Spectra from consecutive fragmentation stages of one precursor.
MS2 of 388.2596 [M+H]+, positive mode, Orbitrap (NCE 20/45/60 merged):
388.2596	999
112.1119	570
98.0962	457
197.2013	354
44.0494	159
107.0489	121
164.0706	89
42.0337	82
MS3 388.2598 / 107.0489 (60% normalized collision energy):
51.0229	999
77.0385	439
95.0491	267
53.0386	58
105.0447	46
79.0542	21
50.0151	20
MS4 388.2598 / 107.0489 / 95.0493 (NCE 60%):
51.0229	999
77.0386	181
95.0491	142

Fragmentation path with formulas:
C22H34N3O3+, minus C15H27N3O2 gives C7H7O+, minus C gives C6H7O+
formula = C22H33N3O3
smiles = CC1CCN(CC2CCCN(C(=O)CNC(=O)COc3ccccc3)C2)CC1
